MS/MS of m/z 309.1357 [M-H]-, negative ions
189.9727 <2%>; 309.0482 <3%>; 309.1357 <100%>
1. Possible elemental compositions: C17H18N4O2 (0.0 ppm), C17H26OS2 (+1.5 ppm), C14H27FO2S2 (-2.2 ppm), C16H22O6 (+4.3 ppm), C10H15FN10O (+5.0 ppm); 17 CHNOPSFCl formulas within 5 ppm
2. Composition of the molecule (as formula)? C17H18N4O2
3. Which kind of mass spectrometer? Orbitrap ID-X
4. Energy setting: NCE 20
